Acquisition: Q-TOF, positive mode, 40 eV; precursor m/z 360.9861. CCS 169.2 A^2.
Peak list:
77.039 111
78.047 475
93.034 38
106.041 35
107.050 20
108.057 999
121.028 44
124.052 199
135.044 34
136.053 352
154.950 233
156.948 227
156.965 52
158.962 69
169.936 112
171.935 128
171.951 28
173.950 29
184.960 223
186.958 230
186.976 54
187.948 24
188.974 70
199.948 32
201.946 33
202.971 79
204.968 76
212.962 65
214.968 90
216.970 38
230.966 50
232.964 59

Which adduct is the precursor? [M+H]+. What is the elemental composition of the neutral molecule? C12H13BrN2O4S. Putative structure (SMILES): c1cnc(C)n1S(=O)(=O)c1cc(OC)c(Br)cc1OC.
